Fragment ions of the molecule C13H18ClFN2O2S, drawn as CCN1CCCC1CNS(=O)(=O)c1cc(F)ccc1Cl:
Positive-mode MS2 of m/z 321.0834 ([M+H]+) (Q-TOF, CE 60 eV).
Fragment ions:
m/z 70.0657, intensità 17 = C4H8N+
m/z 82.0653, intensità 24 = C5H8N+
m/z 84.0812, intensità 100 = C5H10N+
m/z 98.0972, intensità 97 = C6H12N+
m/z 110.0977, intensità 10 = C7H12N+
m/z 112.1130, intensità 45 = C7H14N+
m/z 128.9911, intensità 31
